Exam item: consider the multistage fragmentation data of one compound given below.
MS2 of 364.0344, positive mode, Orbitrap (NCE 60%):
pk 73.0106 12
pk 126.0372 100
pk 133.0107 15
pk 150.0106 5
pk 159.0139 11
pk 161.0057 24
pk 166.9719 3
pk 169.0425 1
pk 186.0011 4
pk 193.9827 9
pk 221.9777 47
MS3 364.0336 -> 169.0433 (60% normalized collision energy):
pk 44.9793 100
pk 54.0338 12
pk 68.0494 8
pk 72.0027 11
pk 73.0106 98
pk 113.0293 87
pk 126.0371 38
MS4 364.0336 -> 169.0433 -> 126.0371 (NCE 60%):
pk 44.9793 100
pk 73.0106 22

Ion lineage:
C16H15ClN3OS2+ -(C9H6ClNS)-> C7H9N2OS+ -(CHNO)-> C6H8NS+
Question: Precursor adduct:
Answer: [M+H]+
Question: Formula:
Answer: C16H14ClN3OS2
Question: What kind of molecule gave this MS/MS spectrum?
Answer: Thiazoles
Question: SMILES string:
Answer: Cc1csc(CCNC(=O)c2sc(Cl)nc2-c2ccccc2)n1
